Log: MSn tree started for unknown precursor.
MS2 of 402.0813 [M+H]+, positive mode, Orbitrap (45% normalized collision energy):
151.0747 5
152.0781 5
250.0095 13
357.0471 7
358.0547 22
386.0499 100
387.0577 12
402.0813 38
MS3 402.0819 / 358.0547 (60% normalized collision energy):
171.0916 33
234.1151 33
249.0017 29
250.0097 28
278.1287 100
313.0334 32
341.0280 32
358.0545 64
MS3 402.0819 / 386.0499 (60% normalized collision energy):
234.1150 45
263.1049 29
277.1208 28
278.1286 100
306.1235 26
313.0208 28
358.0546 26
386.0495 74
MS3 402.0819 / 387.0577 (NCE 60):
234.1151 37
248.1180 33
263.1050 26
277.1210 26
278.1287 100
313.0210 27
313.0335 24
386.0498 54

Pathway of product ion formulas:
C19H21BrN3O2+, minus C2H4O gives C17H17BrN3O+
C19H21BrN3O2+, minus CH4 gives C18H17BrN3O2+
C19H21BrN3O2+, minus CH3 gives C18H18BrN3O2+
- Which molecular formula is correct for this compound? C19H20BrN3O2
- Structure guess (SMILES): COc1ccc(Nc2cc(C)nc3c(C)cc(Br)c(N)c23)cc1OC
